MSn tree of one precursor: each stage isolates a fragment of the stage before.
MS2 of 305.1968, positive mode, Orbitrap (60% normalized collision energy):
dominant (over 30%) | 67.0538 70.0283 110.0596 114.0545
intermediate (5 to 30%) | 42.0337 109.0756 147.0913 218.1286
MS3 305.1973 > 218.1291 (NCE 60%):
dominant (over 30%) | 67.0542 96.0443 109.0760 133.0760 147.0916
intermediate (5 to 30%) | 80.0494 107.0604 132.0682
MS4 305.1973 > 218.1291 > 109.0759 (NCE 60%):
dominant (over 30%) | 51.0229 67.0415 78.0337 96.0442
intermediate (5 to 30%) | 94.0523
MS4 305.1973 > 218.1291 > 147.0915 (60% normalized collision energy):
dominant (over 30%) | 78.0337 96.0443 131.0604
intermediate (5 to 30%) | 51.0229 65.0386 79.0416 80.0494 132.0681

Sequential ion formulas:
C16H25N4O2+ -(C4H9NO)-> C12H16N3O+ -(C6H7NO)-> C6H9N2+
C16H25N4O2+ -(C4H9NO)-> C12H16N3O+ -(C3H5NO)-> C9H11N2+
1. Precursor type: [M+H]+
2. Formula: C16H24N4O2
3. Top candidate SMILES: CN(c1ccccn1)C1CCN(C(=O)N2CCOCC2)CC1
